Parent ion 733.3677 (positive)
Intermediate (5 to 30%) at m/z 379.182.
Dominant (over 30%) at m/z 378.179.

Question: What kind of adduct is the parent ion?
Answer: [2M+Na]+
Question: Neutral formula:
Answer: C20H25N3O3
Question: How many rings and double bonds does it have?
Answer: 10
Question: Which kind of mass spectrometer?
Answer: Bruker timsTOF Pro 2
Question: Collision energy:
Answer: 40 eV
Question: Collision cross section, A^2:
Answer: 265.9
